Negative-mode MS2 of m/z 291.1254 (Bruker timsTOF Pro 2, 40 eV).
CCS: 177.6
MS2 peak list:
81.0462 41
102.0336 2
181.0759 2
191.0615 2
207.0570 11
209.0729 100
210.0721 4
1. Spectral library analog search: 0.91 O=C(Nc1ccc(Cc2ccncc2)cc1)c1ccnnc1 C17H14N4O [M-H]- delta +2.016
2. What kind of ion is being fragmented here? [M-H]-
3. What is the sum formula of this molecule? C17H16N4O
4. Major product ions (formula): 209.0729 C13H9N2O-; 81.0462 C4H5N2-
5. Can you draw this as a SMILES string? Cn1nccc1C(=O)Nc1ccc(Cc2ccncc2)cc1
